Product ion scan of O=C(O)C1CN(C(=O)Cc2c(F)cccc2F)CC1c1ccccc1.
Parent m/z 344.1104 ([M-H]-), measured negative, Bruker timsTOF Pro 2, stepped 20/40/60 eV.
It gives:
190.0877	1.00
117.0711	0.24
150.0366	0.19
127.0367	0.16
344.1116	0.13
146.0970	0.03
